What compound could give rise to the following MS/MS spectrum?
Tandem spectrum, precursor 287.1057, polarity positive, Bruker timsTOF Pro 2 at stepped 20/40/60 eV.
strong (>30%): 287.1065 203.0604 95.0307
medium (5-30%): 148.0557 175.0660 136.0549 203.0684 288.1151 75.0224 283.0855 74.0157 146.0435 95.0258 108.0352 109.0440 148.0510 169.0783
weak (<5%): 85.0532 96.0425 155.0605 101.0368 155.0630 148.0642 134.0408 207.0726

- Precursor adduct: [M+H]+
- Formula: C13H11FN6O
- Output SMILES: Cc1c(C(=O)Nc2nnc[nH]2)cnn1-c1ccc(F)cc1
